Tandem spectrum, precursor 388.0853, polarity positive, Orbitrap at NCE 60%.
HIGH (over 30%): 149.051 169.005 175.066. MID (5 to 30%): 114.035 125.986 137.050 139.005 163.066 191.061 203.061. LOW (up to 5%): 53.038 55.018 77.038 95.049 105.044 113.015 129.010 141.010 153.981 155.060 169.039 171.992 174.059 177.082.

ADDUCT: [M+H]+
FRAGMENTS: 203.061 C11H8FN2O+; 191.061 C10H8FN2O+; 175.066 C10H8FN2+; 149.051 C8H6FN2+; 137.050 C7H6FN2+
FORMULA: C19H15ClFN3O3
RDBE: 13
SMILES: COc1ccc(Cl)cc1C(=O)N1CCc2nc3ccc(F)cn3c(=O)c2C1
